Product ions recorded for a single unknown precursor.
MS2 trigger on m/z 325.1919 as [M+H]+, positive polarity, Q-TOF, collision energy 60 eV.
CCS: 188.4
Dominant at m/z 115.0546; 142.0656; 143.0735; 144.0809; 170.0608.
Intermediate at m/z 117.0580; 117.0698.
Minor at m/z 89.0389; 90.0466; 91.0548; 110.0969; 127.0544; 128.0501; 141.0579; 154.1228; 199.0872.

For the [M+H]+ case the neutral comes to 325.1919 - 1.0073 = 324.1846 Da.
28 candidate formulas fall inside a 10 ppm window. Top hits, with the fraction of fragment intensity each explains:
C13H24N8S +0.5 ppm, 85%
C20H24N2O2 +2.6 ppm, 100%
C15H25ClN6 +5.2 ppm, 87%
C13H21FN8O +7.4 ppm, 86%
Fragment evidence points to C20H24N2O2; deviation +2.6 ppm, 10 rings plus double bonds.
Diagnostic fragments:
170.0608 C11H8NO+, loss of C9H17NO
144.0809 C10H10N+, loss of C10H15NO2
143.0735 C10H9N+, loss of C10H16NO2
142.0656 C10H8N+, loss of C10H17NO2
117.0580 C8H7N+, loss of C12H18NO2
Assign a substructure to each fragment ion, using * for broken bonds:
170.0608 *C(=O)Cc1cnc2ccccc2c1
144.0809 *Cc1cnc2ccccc2c1
143.0735 *Cc1cnc2ccccc2c1
142.0656 *Cc1cnc2ccccc2c1
Final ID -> O=C(Cc1cnc2ccccc2c1)N1CCC(C2CCOCC2)C1 | C20H24N2O2
